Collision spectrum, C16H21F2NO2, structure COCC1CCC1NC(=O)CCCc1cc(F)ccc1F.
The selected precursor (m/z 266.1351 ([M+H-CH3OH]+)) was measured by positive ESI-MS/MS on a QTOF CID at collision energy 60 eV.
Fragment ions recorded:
127.036,"999"[C7H5F2+]  107.031,"170"  101.020,"93"
Collision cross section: 155.5
